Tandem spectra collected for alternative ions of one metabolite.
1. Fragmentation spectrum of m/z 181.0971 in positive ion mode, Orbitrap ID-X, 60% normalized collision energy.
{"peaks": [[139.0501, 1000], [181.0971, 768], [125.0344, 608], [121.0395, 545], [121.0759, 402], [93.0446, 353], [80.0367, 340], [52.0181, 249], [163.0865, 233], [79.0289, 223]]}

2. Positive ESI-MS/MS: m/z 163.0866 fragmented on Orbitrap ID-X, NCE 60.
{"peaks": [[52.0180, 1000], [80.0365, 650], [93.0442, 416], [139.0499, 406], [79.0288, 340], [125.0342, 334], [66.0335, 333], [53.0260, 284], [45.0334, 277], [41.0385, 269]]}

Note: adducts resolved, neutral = 180.0898 from 181.0971 as [M+H]+; 180.0899 from 163.0866 as [M+H-H2O]+.
Give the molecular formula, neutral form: C9H12N2O2. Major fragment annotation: from the [M+H]+ precursor, 139.0501 C6H7N2O2+; 125.0344 C5H5N2O2+; 121.0759 C7H9N2+; 121.0395 C6H5N2O+; 93.0446 C5H5N2+. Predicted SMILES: CC1CCc2nc(C(=O)O)cn2C1.
